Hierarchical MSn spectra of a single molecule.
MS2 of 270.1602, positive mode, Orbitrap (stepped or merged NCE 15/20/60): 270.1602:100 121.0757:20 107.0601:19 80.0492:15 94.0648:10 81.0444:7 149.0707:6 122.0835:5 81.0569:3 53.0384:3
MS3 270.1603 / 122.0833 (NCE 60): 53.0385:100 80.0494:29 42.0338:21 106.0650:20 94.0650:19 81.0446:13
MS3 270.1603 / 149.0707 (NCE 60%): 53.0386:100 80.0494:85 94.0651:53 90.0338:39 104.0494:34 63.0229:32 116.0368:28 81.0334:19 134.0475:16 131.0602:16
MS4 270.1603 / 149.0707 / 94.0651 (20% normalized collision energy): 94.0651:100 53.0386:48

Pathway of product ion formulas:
C16H20N3O+, minus C9H10NO gives C7H10N2+
C16H20N3O+, minus C8H11N gives C8H9N2O+, minus C2HNO gives C6H8N+
1. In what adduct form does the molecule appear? [M+H]+
2. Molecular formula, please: C16H19N3O
3. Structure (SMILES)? Cc1ccc(NC(=O)C2CC2c2cncn2C)cc1C
4. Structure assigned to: rac-(1R,2R)-N-(3,4-dimethylphenyl)-2-(1-methyl-1H-imidazol-5-yl)cyclopropane-1-carboxamide
